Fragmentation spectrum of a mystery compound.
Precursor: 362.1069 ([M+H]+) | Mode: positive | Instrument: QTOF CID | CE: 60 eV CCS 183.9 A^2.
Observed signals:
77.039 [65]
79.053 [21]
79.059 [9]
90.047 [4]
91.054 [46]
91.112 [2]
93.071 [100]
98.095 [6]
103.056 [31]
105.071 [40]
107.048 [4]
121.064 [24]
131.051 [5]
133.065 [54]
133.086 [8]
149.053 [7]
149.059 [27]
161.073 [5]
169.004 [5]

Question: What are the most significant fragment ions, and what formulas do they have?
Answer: 133.065 C9H9O+; 93.071 C7H9+; 77.039 C6H5+
Question: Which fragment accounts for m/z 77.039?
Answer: C6H5+
Question: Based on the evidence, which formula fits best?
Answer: C18H19NO5S
Question: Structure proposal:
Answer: CC1Cc2cc(S(=O)(=O)NCc3ccccc3CC(=O)O)ccc2O1
